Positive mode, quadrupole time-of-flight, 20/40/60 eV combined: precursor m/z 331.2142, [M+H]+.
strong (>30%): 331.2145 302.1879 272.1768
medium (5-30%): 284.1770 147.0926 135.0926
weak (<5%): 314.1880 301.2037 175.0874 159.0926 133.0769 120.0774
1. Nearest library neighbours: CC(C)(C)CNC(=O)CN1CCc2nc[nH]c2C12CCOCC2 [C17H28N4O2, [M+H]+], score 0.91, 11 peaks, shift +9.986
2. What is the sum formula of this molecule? C18H26N4O2
3. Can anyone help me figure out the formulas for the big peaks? 314.1880 C18H24N3O2+; 302.1879 C17H24N3O2+; 284.1770 C17H22N3O+; 272.1768 C16H22N3O+; 147.0926 C9H11N2+; 135.0926 C8H11N2+; 133.0769 C8H9N2+
4. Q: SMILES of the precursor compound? O=C(Cn1cnc2c1CCNC21CCOCC1)NCC1CC=CC1
